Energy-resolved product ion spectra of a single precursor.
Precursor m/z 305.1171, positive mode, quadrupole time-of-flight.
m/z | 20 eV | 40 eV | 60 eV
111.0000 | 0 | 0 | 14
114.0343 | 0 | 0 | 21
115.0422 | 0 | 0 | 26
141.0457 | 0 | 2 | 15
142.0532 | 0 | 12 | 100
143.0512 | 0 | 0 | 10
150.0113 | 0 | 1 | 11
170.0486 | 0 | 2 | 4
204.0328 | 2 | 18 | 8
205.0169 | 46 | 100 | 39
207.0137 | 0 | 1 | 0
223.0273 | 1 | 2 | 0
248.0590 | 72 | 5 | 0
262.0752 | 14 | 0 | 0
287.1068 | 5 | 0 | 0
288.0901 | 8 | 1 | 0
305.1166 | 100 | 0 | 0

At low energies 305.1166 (C15H18ClN4O+) dominates the spectrum; 142.0532 (C9H6N2+) does so at high energies.
{"adduct": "[M+H]+", "fragments": "262.0752 C13H13ClN3O+, 248.0590 C12H11ClN3O+, 205.0169 C10H6ClN2O+, 204.0328 C10H7ClN3+, 142.0532 C9H6N2+, 111.0000 C6H4Cl+", "formula": "C15H17ClN4O", "smiles": "CC1CN(C(=O)c2ccn(-c3cccc(Cl)c3)n2)CCN1"}
